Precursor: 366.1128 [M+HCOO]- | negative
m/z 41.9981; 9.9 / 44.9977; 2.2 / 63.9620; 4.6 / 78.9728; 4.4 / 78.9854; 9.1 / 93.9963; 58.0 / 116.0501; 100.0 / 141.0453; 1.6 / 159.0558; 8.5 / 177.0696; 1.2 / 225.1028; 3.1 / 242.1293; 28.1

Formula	C15H19N3O3S
Name	N-(1-methanesulfonylpiperidin-3-yl)-1H-indole-2-carboxamide
Smiles	CS(=O)(=O)N1CCCC(NC(=O)c2cc3ccccc3[nH]2)C1
Instrument	Orbitrap ID-X
Collision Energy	60% (normalized)
